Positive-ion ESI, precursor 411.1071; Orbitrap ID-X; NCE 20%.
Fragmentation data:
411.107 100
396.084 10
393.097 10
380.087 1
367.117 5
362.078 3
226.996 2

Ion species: [M+H]+
Best-fit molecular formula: C22H18O8
Identified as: Dehydropodophyllotoxin
Please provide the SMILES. c1c2c(cc3c(O)c4c(c(-c5cc(OC)c(OC)c(OC)c5)c13)C(=O)OC4)OCO2
What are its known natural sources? Hernandia ovigera, Hernandia guianensis, Condea verticillata and 4 more
